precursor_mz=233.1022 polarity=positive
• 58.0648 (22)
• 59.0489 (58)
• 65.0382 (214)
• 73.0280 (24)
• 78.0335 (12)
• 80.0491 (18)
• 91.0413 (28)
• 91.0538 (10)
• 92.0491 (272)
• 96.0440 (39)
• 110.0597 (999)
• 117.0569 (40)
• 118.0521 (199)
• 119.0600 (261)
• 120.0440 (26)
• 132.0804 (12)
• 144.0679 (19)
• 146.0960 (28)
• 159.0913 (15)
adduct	[M+H]+
formula	C11H12N4O2
fragments	59.0489 C3H7O+
groups	carboxylic acid, pyridine
smiles	CC(C)(C(=O)O)n1cc(-c2ccccn2)nn1
instrument	Orbitrap ID-X
collision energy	60% (normalized)
